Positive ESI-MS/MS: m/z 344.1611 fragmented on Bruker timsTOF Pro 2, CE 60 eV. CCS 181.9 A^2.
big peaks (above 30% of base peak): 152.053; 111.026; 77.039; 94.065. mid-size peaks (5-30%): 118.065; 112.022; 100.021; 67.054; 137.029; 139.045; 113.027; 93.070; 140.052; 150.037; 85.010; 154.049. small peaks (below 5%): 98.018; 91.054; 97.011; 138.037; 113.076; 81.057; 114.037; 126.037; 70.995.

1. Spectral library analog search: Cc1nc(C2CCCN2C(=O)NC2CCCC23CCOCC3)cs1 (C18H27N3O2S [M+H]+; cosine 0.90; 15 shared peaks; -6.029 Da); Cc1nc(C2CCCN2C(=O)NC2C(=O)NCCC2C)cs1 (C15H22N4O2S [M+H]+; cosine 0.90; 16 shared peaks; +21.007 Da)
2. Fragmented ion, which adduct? [M+H]+
3. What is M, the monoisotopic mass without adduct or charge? 343.1530
4. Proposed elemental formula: C16H23F2N3OS
5. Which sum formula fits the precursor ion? C16H24F2N3OS+
6. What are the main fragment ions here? 152.053 C8H10NS+; 137.029 C7H7NS+; 112.022 C5H6NS+; 111.026 C6H7S+; 100.021 C4H6NS+; 94.065 C6H8N+; 77.039 C6H5+; 67.054 C5H7+
7. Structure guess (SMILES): Cc1nc(C2CCCN2C(=O)NCC2CCC(F)(F)CC2)cs1
8. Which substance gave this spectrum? (2R)-N-[(4,4-difluorocyclohexyl)methyl]-2-(2-methyl-1,3-thiazol-4-yl)pyrrolidine-1-carboxamide
